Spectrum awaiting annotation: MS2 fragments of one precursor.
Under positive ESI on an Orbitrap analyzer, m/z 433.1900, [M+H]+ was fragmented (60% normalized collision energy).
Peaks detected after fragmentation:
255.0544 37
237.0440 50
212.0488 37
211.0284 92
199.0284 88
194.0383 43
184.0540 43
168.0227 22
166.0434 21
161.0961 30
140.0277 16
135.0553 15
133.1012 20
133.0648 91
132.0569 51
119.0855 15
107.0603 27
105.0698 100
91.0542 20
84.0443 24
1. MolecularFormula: C21H28N4O4S
2. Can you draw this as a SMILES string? CCc1ccc(OCC(O)Cn2c(SC(C)CC)nc3c2c(=O)[nH]c(=O)n3C)cc1
